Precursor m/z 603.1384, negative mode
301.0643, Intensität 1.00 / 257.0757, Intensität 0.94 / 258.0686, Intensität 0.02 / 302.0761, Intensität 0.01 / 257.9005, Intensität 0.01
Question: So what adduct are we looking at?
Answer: [2M-H]-
Question: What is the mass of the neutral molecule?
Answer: 302.0725
Question: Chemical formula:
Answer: C15H14N2O3S
Question: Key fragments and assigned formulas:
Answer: 257.0757 C14H13N2OS-
Question: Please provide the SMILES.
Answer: Cc1nc(CC(=O)N2CC(C(=O)O)c3ccccc32)cs1
Question: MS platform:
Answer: Bruker timsTOF Pro 2
Question: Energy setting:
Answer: 20 eV
Question: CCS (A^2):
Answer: 243.2
